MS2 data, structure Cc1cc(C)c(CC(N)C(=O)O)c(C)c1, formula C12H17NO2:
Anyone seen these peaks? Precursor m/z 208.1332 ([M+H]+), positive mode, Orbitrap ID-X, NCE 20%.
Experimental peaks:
strong (>30%): 145.101 [C11H13+] 162.127 [C11H16N+] 191.106 [C12H15O2+] 149.096 [C10H13O+]
medium (5-30%): 161.096 [C11H13O+] 173.096 [C12H13O+] 208.133 [C12H18NO2+]
weak (<5%): 133.101 [C10H13+]
